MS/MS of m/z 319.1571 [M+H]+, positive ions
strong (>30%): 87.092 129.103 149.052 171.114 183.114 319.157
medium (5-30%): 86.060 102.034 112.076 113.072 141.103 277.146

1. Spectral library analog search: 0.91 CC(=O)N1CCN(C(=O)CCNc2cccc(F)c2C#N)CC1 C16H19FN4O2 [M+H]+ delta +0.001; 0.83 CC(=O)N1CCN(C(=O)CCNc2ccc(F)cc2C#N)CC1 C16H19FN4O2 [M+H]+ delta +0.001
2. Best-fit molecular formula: C16H19FN4O2
3. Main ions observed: 149.052 C8H6FN2+; 129.103 C6H13N2O+; 87.092 C4H11N2+
4. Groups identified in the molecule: amide, aniline nitrogen, nitrile, benzene ring, piperazine, aryl fluoride
5. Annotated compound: 4-{[3-(4-acetylpiperazin-1-yl)-3-oxopropyl]amino}-3-fluorobenzonitrile
6. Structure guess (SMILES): CC(=O)N1CCN(C(=O)CCNc2ccc(C#N)cc2F)CC1
7. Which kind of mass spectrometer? Bruker timsTOF Pro 2
8. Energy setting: stepped 20/40/60 eV
9. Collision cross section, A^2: 171.2
